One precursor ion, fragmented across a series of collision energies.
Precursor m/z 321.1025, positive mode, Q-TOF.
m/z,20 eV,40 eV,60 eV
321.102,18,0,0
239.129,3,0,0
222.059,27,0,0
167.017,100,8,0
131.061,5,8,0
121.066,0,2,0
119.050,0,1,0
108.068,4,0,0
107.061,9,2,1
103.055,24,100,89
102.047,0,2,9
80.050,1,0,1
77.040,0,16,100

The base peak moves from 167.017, C8H7O2S+, at the lowest energy to 77.040, C6H5+, at the highest.
Anyone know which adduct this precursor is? [M+H]+. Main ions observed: 222.059 C11H12NO2S+; 167.017 C8H7O2S+; 103.055 C8H7+; 77.040 C6H5+. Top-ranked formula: C14H16N4O3S. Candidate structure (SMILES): C=Cc1ccc(S(=O)(=O)N2CC(n3cc(CO)nn3)C2)cc1.
